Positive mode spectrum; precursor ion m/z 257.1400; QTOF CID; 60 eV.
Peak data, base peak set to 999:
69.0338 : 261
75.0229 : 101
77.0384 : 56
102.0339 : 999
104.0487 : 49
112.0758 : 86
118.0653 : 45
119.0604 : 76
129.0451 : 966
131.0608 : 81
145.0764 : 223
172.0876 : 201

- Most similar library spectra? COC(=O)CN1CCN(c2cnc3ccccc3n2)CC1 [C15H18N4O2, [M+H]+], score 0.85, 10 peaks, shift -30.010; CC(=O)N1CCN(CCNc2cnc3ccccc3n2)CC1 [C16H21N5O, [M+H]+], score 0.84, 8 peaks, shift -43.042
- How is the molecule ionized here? [M+H]+
- Monoisotopic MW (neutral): 256.1324
- Which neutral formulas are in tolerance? C14H16N4O (+1.2 ppm), C7H13FN10 (+7.2 ppm), C11H22F2O2S (+7.3 ppm), C9H22FN2O3P (-9.7 ppm); 14 CHNOPSFCl formulas within 10 ppm
- Write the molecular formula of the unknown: C14H16N4O
- Product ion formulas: 172.0876 C10H10N3+, 129.0451 C8H5N2+, 69.0338 C4H5O+
- m/z 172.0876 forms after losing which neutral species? C4H7NO
- Annotated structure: CC1CC(=O)NCCN1c1cnc2ccccc2n1
